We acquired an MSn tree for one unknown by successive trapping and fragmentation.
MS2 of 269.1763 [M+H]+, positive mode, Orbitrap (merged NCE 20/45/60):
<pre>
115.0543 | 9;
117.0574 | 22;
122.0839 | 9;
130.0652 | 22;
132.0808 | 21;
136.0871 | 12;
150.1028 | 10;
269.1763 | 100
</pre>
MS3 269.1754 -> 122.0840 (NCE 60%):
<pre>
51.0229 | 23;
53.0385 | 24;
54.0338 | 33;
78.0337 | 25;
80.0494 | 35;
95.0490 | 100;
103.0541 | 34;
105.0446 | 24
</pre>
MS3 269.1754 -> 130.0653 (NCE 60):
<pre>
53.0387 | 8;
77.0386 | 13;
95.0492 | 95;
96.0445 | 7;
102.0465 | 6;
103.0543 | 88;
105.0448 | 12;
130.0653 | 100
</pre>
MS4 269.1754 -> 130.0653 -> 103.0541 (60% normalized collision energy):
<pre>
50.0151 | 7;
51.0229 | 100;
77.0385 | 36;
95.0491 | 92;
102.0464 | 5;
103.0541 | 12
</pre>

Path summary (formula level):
C16H21N4+ -(C9H11N2)-> C7H10N2+
C16H21N4+ -(C7H13N3)-> C9H8N+ -(CHN)-> C8H7+
Formula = C16H20N4
Smiles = CC(C)c1cc(N2CCCC2c2cccnc2)ncn1
